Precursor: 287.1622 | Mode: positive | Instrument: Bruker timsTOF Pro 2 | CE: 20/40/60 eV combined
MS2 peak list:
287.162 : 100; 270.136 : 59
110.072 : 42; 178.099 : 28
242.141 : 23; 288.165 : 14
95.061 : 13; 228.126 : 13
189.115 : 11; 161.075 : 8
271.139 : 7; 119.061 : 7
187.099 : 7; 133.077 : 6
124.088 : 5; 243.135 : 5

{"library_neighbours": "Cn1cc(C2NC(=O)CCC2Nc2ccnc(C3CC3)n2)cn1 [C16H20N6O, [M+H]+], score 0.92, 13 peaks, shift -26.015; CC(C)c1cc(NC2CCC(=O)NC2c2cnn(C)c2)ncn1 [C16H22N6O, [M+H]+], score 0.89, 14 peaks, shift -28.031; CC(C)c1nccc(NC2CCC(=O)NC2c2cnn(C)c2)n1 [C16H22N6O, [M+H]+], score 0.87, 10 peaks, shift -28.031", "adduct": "[M+H]+", "neutral_mass": "286.1542", "formula": "C14H18N6O", "fragments": "270.136 C14H16N5O+, 242.141 C13H16N5+, 228.126 C12H14N5+, 189.115 C10H13N4+, 178.099 C9H12N3O+, 119.061 C7H7N2+, 110.072 C5H8N3+, 95.061 C5H7N2+", "smiles": "Cc1cc(NC2CCC(=O)NC2c2cnn(C)c2)ncn1", "name": "(5R,6S)-6-(1-methyl-1H-pyrazol-4-yl)-5-[(6-methylpyrimidin-4-yl)amino]piperidin-2-one"}
